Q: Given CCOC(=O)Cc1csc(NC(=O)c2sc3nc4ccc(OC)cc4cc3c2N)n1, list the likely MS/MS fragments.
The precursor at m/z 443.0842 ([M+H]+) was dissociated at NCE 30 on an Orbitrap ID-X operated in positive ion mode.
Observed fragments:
small peaks (<5%) at m/z 443.0817 [C20H19N4O4S2+],159.0218 [C5H7N2O2S+],138.9956 [C5H3N2OS+].
mid-size peaks (5-30%) at m/z 213.0325 [C8H9N2O3S+],113.0165 [C4H5N2S+].
big peaks (>30%) at m/z 257.0374,231.0584 [C12H11N2OS+],187.0532 [C7H11N2O2S+].
